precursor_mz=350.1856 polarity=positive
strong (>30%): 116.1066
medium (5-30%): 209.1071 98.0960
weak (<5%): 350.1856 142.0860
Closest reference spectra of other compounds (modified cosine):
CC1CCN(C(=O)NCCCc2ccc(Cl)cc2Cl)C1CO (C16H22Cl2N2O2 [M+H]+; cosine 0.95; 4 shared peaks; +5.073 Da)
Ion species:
[M+H]+
Possible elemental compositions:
C16H24ClN7 (+0.4 ppm), C13H24F5N3O2 (-1.6 ppm), C21H23N3O2 (-2.0 ppm), C15H29Cl2N5 (-4.8 ppm); 20 CHNOPSFCl formulas within 5 ppm
Formula:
C21H23N3O2
Main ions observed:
209.1071 C14H13N2+; 142.0860 C7H12NO2+; 116.1066 C6H14NO+; 98.0960 C6H12N+
What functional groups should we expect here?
alcohol; urea; benzene ring; indole; piperidine
Predicted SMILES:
c1ccc2[nH]c(-c3ccccc3)c(NC(=O)N3CC(O)CCC3C)c2c1
MS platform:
Orbitrap ID-X
Which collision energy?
20% (normalized)
